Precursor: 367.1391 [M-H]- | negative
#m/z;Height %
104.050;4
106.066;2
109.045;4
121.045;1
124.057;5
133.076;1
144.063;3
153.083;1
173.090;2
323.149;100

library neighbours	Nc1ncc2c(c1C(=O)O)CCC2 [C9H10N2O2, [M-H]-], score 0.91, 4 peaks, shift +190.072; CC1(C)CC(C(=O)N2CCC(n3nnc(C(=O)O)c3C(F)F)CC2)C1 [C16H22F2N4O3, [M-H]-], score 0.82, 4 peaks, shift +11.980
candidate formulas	C17H19F3N4O2 (+1.0 ppm), C12H17FN10O3 (-1.5 ppm), C14H20N6O6 (+5.3 ppm), C16H21FN4O5 (-8.8 ppm); 86 CHNOPSFCl formulas within 10 ppm
formula	C17H19F3N4O2
neutral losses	CO2 (carbon dioxide) to 323.149
rdbe	9
groups	carboxylic acid; tertiary amine; benzene ring; piperidine; aryl fluoride
name	5-(difluoromethyl)-1-{1-[2-(3-fluorophenyl)ethyl]piperidin-4-yl}-1H-1,2,3-triazole-4-carboxylic acid
smiles	O=C(O)c1nnn(C2CCN(CCc3cccc(F)c3)CC2)c1C(F)F
instrument	Bruker timsTOF Pro 2
collision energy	20/40/60 eV combined
ccs	209.3
